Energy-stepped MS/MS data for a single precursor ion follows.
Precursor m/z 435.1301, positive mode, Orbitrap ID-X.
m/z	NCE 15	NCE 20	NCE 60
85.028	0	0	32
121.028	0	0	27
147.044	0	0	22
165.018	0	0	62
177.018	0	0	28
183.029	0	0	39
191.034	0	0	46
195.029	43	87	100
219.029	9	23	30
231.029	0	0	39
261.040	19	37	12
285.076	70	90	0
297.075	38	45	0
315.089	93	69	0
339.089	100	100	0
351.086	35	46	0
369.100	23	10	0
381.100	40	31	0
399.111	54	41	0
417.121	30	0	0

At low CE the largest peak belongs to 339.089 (C19H15O6+); by high CE, 195.029 (C9H7O5+) is largest.
Q: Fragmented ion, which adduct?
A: [M+H]+
Q: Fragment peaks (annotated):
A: 417.121 C21H21O9+; 399.111 C21H19O8+; 381.100 C21H17O7+; 369.100 C20H17O7+; 351.086 C20H15O6+; 339.089 C19H15O6+; 315.089 C17H15O6+; 297.075 C17H13O5+
Q: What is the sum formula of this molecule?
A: C21H22O10
Q: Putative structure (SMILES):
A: O=C1CC(c2ccc(O)cc2)Oc2cc(O)c(C3OC(CO)C(O)C(O)C3O)c(O)c21
Q: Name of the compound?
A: Naringenin-6-C-glucoside
